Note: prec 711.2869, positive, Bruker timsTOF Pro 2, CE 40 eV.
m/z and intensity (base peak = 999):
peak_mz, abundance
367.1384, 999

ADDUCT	[2M+Na]+
NEUTRAL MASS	344.1485
FORMULA	C17H20N4O4
